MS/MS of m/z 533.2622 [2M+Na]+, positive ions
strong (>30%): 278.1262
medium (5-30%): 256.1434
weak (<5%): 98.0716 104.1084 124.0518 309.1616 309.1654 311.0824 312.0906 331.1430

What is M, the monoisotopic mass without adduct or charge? 255.1372. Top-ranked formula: C15H17N3O. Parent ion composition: C30H34N6NaO2+. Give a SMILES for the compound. Cc1cc(NC(=O)CC2CC2c2ccccc2)[nH]n1. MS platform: Bruker timsTOF Pro 2. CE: 20/40/60 eV combined. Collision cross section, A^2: 238.4.
